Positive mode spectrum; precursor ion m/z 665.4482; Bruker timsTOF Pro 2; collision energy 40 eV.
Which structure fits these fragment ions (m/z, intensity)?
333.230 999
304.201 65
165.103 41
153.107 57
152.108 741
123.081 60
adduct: [2M+H]+
formula: C18H28N4O2
smiles: CCc1n[nH]c(=O)c(CNC(=O)C2CC2C2CCNCC2)c1CC
